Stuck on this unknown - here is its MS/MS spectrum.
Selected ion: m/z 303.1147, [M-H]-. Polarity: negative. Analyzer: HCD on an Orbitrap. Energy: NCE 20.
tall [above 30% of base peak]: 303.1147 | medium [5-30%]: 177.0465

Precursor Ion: C16H16FN2O3-
Fragments: 177.0465 C9H6FN2O-
Formula: C16H17FN2O3
Groups: amide; benzene ring; aryl fluoride
Smiles: CC1CC(C(=O)Nc2nc(-c3ccccc3F)co2)CCO1
